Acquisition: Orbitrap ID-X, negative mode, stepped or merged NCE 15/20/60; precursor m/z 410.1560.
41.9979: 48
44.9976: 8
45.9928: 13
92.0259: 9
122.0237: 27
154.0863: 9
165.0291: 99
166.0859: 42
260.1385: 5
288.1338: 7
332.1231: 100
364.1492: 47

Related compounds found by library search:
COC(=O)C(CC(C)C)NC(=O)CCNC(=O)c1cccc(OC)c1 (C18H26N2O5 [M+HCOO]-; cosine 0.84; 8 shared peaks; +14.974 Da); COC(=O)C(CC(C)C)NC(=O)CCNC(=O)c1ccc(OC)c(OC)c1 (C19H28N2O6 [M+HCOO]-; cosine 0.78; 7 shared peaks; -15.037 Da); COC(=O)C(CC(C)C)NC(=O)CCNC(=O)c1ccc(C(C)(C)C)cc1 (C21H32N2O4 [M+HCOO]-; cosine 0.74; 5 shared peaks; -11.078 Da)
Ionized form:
[M+HCOO]-
Neutral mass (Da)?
365.1587
Give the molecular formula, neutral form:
C17H23N3O6
Give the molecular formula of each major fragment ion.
364.1492 C17H22N3O6-; 332.1231 C16H18N3O5-; 166.0859 C9H12NO2-; 165.0291 C7H5N2O3-; 154.0863 C8H12NO2-; 122.0237 C6H4NO2-; 45.9928 NO2-; 41.9979 CNO-
List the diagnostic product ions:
41.9979 = cyanate
Top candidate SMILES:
COC(=O)C(CC(C)C)NC(=O)CCNC(=O)c1ccc([N+](=O)[O-])cc1
